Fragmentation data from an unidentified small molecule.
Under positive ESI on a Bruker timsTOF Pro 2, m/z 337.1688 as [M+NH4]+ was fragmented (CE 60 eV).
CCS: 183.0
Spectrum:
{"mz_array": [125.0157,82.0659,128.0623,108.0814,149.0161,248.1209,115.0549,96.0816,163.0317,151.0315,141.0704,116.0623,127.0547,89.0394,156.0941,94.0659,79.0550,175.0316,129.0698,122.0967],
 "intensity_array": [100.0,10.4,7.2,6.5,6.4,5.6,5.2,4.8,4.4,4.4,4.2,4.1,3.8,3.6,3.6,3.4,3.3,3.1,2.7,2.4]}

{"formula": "C16H21N3O2S", "groups": "urea, benzene ring, thiazole", "smiles": "CCOc1ccc(CNC(=O)N(C)Cc2nccs2)cc1C"}
